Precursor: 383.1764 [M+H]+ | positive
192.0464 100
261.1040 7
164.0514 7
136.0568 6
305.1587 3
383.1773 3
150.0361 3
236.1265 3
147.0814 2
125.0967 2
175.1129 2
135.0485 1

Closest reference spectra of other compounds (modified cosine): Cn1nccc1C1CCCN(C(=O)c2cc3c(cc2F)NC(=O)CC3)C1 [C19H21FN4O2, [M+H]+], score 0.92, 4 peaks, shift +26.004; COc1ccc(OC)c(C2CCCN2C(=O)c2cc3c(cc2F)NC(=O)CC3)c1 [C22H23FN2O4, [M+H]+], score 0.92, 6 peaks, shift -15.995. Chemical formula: C22H23FN2O3. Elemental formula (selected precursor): C22H24FN2O3+. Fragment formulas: 261.1040 C14H14FN2O2+; 192.0464 C10H7FNO2+; 164.0514 C9H7FNO+. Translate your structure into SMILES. CCOc1ccc(C2CCCN2C(=O)c2cc3c(cc2F)NC(=O)CC3)cc1. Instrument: Bruker timsTOF Pro 2. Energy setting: 20/40/60 eV combined. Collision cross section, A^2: 186.5.
